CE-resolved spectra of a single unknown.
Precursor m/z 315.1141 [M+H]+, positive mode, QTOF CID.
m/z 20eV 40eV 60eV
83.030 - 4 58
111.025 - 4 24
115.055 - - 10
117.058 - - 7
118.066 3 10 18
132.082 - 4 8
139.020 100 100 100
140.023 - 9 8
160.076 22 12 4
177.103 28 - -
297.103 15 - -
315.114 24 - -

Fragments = 297.103 C17H14FN2O2+, 139.020 C7H4FO2+, 111.025 C6H4FO+, 83.030 C5H4F+
Formula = C17H15FN2O3
Smiles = c1cccc2c1NC(=O)CC2CNC(=O)c1ccc(O)cc1F
